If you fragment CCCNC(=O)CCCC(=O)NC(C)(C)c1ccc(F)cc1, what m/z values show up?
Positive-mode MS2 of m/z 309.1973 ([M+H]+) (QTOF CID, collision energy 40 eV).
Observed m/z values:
# m/z	Intensity
86.0601	18.4
109.0454	58.8
114.0545	8.3
128.1074	100.0
137.0767	70.9
156.1022	44.5
